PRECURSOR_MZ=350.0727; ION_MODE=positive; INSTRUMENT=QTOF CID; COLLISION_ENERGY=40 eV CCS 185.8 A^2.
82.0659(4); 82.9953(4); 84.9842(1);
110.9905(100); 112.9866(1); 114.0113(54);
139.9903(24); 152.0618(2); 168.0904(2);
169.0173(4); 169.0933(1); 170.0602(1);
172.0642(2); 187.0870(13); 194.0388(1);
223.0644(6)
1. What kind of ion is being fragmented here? [M+H]+
2. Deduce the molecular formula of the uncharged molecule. C16H16ClN3O2S
3. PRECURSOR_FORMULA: C16H17ClN3O2S+
4. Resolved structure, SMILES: O=C(NC1CCN(C(=O)c2ccncc2Cl)CC1)c1ccsc1
